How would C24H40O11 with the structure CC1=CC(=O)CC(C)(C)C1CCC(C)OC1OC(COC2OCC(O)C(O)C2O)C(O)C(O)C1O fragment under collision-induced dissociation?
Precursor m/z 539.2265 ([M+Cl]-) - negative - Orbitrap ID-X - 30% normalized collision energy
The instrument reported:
59.014	0.80 C2H3O2-
71.014	0.50 C3H3O2-
89.024	1.00 C3H5O3-
101.024	0.76 C4H5O3-
113.024	0.38 C5H5O3-
119.035	0.70 C4H7O4-
143.035	0.10 C6H7O4-
149.046	0.08 C5H9O5-
161.045	0.18 C6H9O5-
179.056	0.24 C6H11O6-
